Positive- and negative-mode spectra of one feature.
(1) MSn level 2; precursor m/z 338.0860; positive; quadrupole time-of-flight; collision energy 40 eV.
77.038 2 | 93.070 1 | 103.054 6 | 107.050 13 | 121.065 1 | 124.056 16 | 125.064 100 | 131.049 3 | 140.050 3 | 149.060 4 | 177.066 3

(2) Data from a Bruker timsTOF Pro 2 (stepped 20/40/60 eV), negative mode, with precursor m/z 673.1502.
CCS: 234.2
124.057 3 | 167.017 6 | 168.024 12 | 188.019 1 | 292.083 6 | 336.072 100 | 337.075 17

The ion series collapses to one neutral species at 337.0787 from 338.0860 as [M+H]+, 337.0787 from 673.1502 as [2M-H]-.
Give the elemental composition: C16H16FNO4S. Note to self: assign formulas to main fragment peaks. from the [M+H]+ precursor, 149.060 C9H9O2+; 124.056 C7H7FN+; 103.054 C8H7+. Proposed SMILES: c1cc(F)c(NS(=O)(=O)c2ccc(CCC(=O)O)cc2)cc1C.
